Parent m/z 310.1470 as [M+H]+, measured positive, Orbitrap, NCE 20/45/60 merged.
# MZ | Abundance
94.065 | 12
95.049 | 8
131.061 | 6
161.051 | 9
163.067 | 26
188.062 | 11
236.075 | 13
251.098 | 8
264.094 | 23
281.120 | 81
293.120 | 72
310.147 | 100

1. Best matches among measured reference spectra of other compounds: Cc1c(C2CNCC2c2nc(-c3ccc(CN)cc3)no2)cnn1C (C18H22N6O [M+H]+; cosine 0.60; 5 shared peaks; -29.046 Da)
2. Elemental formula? C17H16FN5
3. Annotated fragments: 293.120 C17H14FN4+, 281.120 C16H14FN4+, 264.094 C16H11FN3+, 188.062 C10H7FN3+, 94.065 C6H8N+
4. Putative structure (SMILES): NCc1ccc(Nc2ncc(F)c(Nc3ccccc3)n2)cc1
